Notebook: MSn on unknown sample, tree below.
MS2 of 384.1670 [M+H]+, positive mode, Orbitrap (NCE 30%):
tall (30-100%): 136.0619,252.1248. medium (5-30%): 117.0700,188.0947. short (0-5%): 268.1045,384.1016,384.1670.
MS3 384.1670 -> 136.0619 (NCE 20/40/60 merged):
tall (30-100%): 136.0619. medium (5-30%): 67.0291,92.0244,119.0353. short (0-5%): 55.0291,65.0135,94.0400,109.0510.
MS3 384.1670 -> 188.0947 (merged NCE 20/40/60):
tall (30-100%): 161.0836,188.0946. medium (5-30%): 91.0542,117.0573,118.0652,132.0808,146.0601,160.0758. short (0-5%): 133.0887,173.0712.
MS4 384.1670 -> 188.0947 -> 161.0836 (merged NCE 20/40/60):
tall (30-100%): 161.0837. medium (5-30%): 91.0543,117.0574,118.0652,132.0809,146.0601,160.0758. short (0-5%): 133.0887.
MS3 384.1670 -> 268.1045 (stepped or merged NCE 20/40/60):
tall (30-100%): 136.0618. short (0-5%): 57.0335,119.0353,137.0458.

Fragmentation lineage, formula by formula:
C19H22N5O4+ -(C14H16O4)-> C5H6N5+
C19H22N5O4+ -(C9H8)-> C10H14N5O4+
Question: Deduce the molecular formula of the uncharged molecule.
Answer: C19H21N5O4
Question: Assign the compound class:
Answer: Nucleosides, nucleotides, and analogues > Purine nucleosides
Question: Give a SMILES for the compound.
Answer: C1(CO)OC(n2cnc3c(NC4CCc5ccccc54)ncnc32)C(O)C1O
